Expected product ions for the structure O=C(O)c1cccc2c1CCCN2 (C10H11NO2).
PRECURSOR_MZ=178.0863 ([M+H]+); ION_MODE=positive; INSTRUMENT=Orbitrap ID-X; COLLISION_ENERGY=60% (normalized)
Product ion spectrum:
[
77.0383 -> I=17
79.0539 -> I=3
86.0033 -> I=9
93.0571 -> I=7
94.0649 -> I=100
95.0489 -> I=27
105.0333 -> I=4
106.0649 -> I=9
115.0541 -> I=7
117.0572 -> I=14
122.0599 -> I=11
132.0807 -> I=3
150.0550 -> I=19
]
